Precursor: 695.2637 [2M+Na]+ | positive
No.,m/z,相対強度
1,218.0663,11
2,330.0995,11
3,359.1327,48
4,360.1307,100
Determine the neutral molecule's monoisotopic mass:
336.1386
Formula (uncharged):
C19H17FN4O
Double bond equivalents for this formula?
13
Instrument:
Bruker timsTOF Pro 2
CE:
20 eV
CCS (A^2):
251.6
